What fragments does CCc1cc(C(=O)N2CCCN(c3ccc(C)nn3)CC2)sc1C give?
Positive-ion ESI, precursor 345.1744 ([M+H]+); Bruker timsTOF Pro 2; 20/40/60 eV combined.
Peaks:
>30%: 153.0375 [C8H9OS+]	345.1756 [C18H25N4OS+] | 5-30%: 91.0547	155.0340	219.1248 [C11H15N4O+]
